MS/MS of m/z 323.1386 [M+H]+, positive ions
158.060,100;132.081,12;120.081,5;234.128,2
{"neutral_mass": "322.1317", "candidate_formulas": "C7H18F4N8S (+0.6 ppm), C15H22F3O2P (+1.2 ppm), C19H18N2O3 (-1.3 ppm); 25 CHNOPSFCl formulas within 5 ppm", "formula": "C19H18N2O3", "fragments": "158.060 C10H8NO+, 132.081 C9H10N+, 120.081 C8H10N+", "name": "EiM08-36801", "smiles": "Cn1c(C(=O)NC(Cc2ccccc2)C(=O)O)cc2ccccc21", "instrument": "Orbitrap ID-X", "collision_energy": "NCE 20%"}
